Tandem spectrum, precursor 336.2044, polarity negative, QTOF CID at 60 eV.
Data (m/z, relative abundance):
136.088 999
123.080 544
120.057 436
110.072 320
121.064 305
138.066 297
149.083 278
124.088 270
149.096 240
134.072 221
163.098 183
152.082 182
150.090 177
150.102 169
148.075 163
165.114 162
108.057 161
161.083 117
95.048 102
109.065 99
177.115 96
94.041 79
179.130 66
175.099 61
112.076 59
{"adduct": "[M-H]-", "neutral_mass": "337.2114", "precursor_ion": "C16H26N5O3-", "fragments": "149.083 C7H9N4-, 138.066 C6H8N3O-, 136.088 C7H10N3-, 120.057 C6H6N3-, 110.072 C5H8N3-", "formula": "C16H27N5O3", "rdbe": "6", "groups": "amide; tertiary amine; morpholine", "smiles": "CC(C)c1n[nH]c(C2CN(CC(=O)NC3CCOCC3)CCO2)n1", "name": "N-(oxan-4-yl)-2-{2-[3-(propan-2-yl)-1H-1,2,4-triazol-5-yl]morpholin-4-yl}acetamide"}
